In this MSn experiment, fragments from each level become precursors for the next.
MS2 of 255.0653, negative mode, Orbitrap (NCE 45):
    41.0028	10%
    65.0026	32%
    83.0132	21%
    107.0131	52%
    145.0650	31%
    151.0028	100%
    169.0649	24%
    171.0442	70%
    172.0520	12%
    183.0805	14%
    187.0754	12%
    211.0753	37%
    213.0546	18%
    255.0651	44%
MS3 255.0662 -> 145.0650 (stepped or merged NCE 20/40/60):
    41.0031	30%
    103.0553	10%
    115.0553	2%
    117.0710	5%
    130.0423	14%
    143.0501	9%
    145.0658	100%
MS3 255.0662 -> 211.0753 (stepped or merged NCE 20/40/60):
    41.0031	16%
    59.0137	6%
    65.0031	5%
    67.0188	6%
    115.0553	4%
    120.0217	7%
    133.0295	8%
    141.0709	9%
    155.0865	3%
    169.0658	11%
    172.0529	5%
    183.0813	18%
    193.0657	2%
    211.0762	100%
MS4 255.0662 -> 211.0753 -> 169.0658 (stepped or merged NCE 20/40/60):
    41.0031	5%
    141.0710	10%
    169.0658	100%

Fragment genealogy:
C15H11O4- -(CO2)-> C14H11O2- -(C2H2O)-> C12H9O-
{"adduct": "[M-H]-", "formula": "C15H12O4", "np_class": "Shikimates and Phenylpropanoids > Flavonoids", "smiles": "O=C(C=Cc1ccccc1)c1c(O)cc(O)cc1O", "name": "Pinocembrin chalcone", "reported_from": "Populus szechuanica, Populus laurifolia and others"}
